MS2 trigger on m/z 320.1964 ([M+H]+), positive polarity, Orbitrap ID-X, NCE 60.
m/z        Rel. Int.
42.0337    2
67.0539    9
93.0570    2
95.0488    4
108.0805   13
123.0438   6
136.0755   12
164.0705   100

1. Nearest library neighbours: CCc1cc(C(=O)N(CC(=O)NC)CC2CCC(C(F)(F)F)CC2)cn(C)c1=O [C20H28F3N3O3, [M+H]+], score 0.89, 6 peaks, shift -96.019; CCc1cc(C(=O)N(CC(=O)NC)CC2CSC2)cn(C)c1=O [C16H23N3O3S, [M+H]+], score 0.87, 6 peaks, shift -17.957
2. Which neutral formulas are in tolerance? C15H27F2N3S (-0.8 ppm), C12H26ClN7O (+1.2 ppm), C17H25N3O3 (-1.5 ppm), C10H22FN9O2 (+3.4 ppm), C17H28ClF2N (+4.0 ppm); 8 CHNOPSFCl formulas within 5 ppm
3. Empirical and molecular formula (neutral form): C17H25N3O3
4. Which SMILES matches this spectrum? CCc1cc(C(=O)N(CC(=O)NC)CC2CCC2)cn(C)c1=O
